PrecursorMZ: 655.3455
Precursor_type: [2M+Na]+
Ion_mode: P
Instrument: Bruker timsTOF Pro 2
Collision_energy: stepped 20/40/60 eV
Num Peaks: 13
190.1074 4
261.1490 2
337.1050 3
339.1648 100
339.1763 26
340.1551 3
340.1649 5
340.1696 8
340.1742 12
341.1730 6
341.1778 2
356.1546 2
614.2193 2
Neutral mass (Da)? 316.1787
Which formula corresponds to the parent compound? C18H24N2O3
Which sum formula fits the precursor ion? C36H48N4NaO6+
Anyone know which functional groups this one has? amide; benzene ring
Which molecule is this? N-{[4-(cyclopropylcarbamoyl)phenyl]methyl}-N-methyloxane-4-carboxamide
Please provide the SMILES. CN(Cc1ccc(C(=O)NC2CC2)cc1)C(=O)C1CCOCC1
